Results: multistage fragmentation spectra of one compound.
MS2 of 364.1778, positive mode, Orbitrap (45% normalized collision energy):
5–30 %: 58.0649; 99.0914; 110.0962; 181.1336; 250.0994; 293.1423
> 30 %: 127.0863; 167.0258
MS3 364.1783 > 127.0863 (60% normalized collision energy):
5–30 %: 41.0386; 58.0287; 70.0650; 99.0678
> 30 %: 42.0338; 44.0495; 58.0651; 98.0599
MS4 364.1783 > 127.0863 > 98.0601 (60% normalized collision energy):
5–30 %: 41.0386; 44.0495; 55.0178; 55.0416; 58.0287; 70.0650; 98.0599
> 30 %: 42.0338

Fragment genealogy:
C19H27ClN3O2+ -(C13H16ClNO)-> C6H11N2O+ -(CH3N)-> C5H8NO+
1. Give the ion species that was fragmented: [M+H]+
2. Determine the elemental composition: C19H26ClN3O2
3. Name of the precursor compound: 2-chloro-4,5-dimethyl-N-[1-(1-methyl-2-oxopyrrolidin-3-yl)piperidin-4-yl]benzamide
4. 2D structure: Cc1cc(Cl)c(C(=O)NC2CCN(C3CCN(C)C3=O)CC2)cc1C
